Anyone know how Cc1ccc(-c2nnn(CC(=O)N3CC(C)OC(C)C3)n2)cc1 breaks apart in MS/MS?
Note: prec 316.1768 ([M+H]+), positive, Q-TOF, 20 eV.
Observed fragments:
mz,intensity
84.0451,6
114.0920,32
128.1078,97
140.1078,5
142.0867,26
147.0916,4
156.1026,95
171.1132,31
199.1196,5
273.1593,9
288.1707,53
316.1770,100
Ion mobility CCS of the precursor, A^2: 183.9
